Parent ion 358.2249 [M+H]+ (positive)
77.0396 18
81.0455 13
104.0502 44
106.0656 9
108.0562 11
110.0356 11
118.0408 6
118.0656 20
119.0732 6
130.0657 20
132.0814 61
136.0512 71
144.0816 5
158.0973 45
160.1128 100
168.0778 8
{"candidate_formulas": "C19H27N5O2 (+3.2 ppm), C19H35NOS2 (+4.5 ppm), C16H31ClF3N3 (+4.9 ppm), C24H27N3 (-8.0 ppm); 28 CHNOPSFCl formulas within 10 ppm", "formula": "C19H27N5O2", "precursor_ion": "C19H28N5O2+", "fragments": "160.1128 C11H14N+, 136.0512 C6H6N3O+, 132.0814 C9H10N+", "diagnostic_ions": "77.0396 = phenyl", "smiles": "C1(N(C)C(=O)Nc2ccn(CCOC)n2)CCCN(c2ccccc2)C1", "instrument": "Bruker timsTOF Pro 2", "collision_energy": "60 eV", "ccs": "191.5"}
